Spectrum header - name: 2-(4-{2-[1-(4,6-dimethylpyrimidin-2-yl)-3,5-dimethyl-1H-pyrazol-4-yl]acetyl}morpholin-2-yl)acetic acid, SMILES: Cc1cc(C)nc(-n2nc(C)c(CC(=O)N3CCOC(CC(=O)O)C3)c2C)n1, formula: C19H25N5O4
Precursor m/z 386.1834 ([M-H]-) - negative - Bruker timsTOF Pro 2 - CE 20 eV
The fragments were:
- S (30-100%): 144.0657 386.1808
- M (5-30%): 215.1297 241.1020 241.1117 259.1106 259.1196
CCS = 210.6
